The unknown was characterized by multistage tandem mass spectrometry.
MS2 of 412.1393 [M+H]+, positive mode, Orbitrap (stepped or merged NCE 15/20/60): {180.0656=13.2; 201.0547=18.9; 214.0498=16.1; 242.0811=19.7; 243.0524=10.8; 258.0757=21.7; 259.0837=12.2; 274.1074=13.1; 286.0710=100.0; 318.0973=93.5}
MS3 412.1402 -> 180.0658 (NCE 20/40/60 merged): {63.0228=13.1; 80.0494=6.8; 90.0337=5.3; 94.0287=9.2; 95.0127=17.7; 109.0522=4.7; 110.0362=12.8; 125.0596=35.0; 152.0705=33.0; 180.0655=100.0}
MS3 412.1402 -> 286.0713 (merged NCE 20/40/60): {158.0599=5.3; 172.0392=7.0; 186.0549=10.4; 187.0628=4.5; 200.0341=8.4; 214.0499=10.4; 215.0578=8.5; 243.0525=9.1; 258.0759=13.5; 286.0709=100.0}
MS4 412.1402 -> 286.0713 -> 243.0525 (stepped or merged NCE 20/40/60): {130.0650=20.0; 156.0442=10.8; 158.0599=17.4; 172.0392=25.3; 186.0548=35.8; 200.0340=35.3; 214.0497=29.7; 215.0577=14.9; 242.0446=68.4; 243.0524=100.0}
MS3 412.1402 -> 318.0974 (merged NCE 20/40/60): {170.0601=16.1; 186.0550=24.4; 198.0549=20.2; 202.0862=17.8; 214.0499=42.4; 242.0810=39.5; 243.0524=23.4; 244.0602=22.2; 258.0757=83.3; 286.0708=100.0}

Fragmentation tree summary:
C22H22NO7+ -(C13H12O4)-> C9H10NO3+
C22H22NO7+ -(C7H10O2)-> C15H12NO5+ -(C2H3O)-> C13H9NO4+
C22H22NO7+ -(C6H6O)-> C16H16NO6+
What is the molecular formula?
C22H21NO7
Resolved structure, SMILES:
COC(=O)c1cc(OC)c(OC)cc1NC(=O)c1ccoc1COc1ccccc1
